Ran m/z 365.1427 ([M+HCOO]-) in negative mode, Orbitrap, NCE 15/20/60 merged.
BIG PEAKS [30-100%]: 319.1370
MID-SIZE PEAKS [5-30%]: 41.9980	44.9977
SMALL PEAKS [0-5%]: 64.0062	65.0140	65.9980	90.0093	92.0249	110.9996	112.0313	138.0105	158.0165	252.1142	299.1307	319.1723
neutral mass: 320.1449
precursor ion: C17H19F2N4O3-
fragments: 319.1370 C16H17F2N4O-; 41.9980 CNO-
neutral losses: CH2O2 (formic acid from the adduct) to 319.1370
diagnostic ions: 41.9980 = cyanate
formula: C16H18F2N4O
rdbe: 9
groups: urea, benzene ring, pyrazole
smiles: Cc1ccccc1CC1CN(C(=O)Nc2cnn(C(F)F)c2)C1
